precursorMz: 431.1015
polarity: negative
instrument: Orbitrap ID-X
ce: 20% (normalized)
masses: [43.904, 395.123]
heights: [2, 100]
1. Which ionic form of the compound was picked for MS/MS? [M+Cl]-
2. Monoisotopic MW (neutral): 396.1319
3. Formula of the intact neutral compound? C19H22F2N2O3S
4. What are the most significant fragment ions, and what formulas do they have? 395.123 C19H21F2N2O3S-
5. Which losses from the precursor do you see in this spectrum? ClH (hydrogen chloride) to 395.123
6. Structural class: Benzenoids > Benzene and substituted derivatives > Anilides
7. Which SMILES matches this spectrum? CC(CNS(=O)(=O)C(C)C)c1ccc(NC(=O)c2cc(F)cc(F)c2)cc1
